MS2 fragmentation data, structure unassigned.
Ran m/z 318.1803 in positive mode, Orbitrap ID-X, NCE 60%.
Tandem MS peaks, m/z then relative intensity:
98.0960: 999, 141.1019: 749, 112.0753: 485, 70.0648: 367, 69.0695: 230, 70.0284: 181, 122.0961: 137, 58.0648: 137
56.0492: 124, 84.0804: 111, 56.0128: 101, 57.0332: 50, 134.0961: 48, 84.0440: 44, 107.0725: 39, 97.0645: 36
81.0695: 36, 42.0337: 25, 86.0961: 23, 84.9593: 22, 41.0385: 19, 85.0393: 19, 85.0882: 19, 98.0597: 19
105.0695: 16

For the [M+H]+ case the neutral comes to 318.1803 - 1.0073 = 317.1730 Da.
We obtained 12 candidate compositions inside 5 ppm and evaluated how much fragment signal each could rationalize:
C12H24ClN7O -0.2 ppm, 99%
C11H24N7O2P +0.4 ppm, 99%
C10H20FN9O2 +2.0 ppm, 99%
C17H23N3O3 -2.9 ppm, 99%
C15H22F3N3O +4.8 ppm, 99%
Parsimony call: C17H23N3O3 (-2.9 ppm, RDBE 8) beats C12H24ClN7O, which covers the fragments equally but needs more heteroatom kinds.
Top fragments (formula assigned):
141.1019 C7H13N2O+, loss of C10H11NO2
112.0753 C6H10NO+, loss of C11H14N2O2
98.0960 C6H12N+, loss of C11H12N2O3
70.0648 C4H8N+, loss of C13H16N2O3
69.0695 C5H9+, loss of C12H15N3O3
Fragmentation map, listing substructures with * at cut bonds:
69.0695 *C(*)(CC)CC
Final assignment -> 2-(4,4-diethyl-2,5-dioxoimidazolidin-1-yl)-N-(3,5-dimethylphenyl)acetamide, C17H23N3O3, CCC1(CC)NC(=O)N(CC(=O)Nc2cc(C)cc(C)c2)C1=O
